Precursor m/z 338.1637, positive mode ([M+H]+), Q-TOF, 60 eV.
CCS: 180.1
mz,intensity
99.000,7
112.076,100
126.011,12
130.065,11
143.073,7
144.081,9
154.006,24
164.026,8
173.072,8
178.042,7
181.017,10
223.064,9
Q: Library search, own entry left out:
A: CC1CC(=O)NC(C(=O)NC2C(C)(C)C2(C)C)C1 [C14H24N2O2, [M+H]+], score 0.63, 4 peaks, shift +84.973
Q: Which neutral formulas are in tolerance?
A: C12H21F2N5O4 (+0.8 ppm), C10H23F4N5OS (+1.4 ppm), C17H24ClN3O2 (+2.1 ppm), C10H23N7O4S (+9.5 ppm); 39 CHNOPSFCl formulas within 10 ppm
Q: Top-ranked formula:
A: C17H24ClN3O2
Q: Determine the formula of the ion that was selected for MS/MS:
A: C17H25ClN3O2+
Q: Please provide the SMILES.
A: CC(C)(C)CN1CCCC(Nc2ccc(Cl)c(C(N)=O)c2)C1=O
